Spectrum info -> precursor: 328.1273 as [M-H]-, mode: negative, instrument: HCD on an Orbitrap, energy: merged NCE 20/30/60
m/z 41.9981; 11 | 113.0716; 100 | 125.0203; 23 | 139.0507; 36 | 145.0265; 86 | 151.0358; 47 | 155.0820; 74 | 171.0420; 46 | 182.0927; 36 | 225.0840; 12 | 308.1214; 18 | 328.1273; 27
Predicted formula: C15H18F3N3O2. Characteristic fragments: 41.9981 = cyanate. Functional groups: amide, primary amine, benzene ring, aryl fluoride. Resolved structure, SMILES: NC(CC(=O)NCC(=O)NC1CC1)Cc1cc(F)c(F)cc1F.
